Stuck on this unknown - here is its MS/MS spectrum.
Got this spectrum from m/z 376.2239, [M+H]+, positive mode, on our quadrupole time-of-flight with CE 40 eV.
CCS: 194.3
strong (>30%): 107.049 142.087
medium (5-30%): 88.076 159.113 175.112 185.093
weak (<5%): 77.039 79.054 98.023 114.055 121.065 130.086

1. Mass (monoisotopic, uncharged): 375.2158
2. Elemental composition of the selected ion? C20H30N3O4+
3. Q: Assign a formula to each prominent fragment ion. 142.087 C7H12NO2+, 107.049 C7H7O+, 88.076 C4H10NO+
4. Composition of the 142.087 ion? C7H12NO2+
5. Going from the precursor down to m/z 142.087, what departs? C13H18N2O2
6. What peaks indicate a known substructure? 77.039 = phenyl
7. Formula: C20H29N3O4
8. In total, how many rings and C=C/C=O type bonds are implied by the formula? 8
9. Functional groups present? amide, urea, benzene ring, morpholine
10. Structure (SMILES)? O=C(NCCC(=O)N1CCOCC1)NCc1ccccc1OC1CCCC1
